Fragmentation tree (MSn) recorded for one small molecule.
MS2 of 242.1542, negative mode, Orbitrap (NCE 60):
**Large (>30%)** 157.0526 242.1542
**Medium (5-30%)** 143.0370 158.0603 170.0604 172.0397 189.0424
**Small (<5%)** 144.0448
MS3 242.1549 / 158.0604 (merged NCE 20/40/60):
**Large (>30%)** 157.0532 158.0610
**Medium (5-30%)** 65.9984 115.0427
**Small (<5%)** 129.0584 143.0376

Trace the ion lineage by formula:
C16H20NO-, minus C6H12 gives C10H8NO-
ADDUCT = [M-H]-
FORMULA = C16H21NO
SMILES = CCCCCCCc1cc(=O)c2ccccc2[nH]1
NAME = 2-heptylquinolin-4(1H)-one
REPORTED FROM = Ruta graveolens, Pseudomonas aeruginosa
